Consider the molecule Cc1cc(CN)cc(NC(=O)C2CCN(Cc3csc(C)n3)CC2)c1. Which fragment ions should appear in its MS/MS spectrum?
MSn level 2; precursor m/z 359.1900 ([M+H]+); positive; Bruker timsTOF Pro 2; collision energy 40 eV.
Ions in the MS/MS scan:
strong (>30%): 112.0221 [C5H6NS+] 193.0799 [C10H13N2S+]
medium (5-30%): 223.0905 [C11H15N2OS+] 82.0658 [C5H8N+] 70.9956 195.0951 [C10H15N2S+]
weak (<5%): 342.1635 [C19H24N3OS+]
